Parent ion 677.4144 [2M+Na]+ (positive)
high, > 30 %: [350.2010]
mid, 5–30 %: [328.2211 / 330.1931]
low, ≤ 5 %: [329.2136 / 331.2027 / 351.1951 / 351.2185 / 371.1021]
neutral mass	327.2122
formula	C17H27F2N3O
fragments	350.2010 C17H27F2N3NaO+
instrument	Bruker timsTOF Pro 2
collision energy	40 eV
ccs	256.4
